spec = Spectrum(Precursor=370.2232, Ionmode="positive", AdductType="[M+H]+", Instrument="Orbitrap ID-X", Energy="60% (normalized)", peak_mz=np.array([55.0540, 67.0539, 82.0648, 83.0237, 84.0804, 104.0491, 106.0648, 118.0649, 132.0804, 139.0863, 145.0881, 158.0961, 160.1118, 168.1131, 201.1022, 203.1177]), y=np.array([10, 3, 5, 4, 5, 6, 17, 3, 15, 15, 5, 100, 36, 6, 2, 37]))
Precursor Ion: C20H28N5O2+
Diagnostic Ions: 84.0804 = tetrahydropyridinium (piperidine type)
Formula: C20H27N5O2
Rdbe: 10
Smiles: Cc1noc(C2CCCN(C(=O)NCC3CCN(c4ccccc4)C3)C2)n1
